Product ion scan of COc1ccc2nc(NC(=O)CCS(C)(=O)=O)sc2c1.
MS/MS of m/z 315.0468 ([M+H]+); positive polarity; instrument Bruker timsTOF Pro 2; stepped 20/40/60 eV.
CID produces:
138.0250 [0.11] <C6H6N2S+>
166.0198 [0.31] <C7H6N2OS+>
181.0438 [1.00] <C8H9N2OS+>
193.0434 [0.06] <C9H9N2OS+>
217.0435 [0.03] <C11H9N2OS+>
235.0540 [0.37] <C11H11N2O2S+>
315.0473 [0.46] <C12H15N2O4S2+>
Collision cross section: 166.2
